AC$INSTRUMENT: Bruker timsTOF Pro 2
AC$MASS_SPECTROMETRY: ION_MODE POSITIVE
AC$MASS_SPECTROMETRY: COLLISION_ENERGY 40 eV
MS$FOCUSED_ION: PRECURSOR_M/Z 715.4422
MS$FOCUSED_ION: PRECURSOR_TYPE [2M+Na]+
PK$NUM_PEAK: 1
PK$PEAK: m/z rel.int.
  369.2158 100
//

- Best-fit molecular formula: C20H30N2O3
- Annotate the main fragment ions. 369.2158 C20H30N2NaO3+
